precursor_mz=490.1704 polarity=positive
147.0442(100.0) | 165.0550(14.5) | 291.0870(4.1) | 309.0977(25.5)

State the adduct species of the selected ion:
[M+NH4]+
What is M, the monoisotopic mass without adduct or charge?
472.1369
Candidate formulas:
C24H24O10 (-0.8 ppm), C27H27Cl2FO2 (-1.4 ppm), C22H17FN10S (+4.9 ppm); 190 CHNOPSFCl formulas within 5 ppm
What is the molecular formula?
C24H24O10
Parent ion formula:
C24H28NO10+
Which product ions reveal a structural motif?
147.0442 = coumaroyl acylium
SMILES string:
O=C(C=Cc1ccc(O)cc1)OCC1OC(OC(=Cc2ccccc2)C(=O)O)C(O)C(O)C1O
MS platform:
Orbitrap ID-X
Which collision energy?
NCE 15
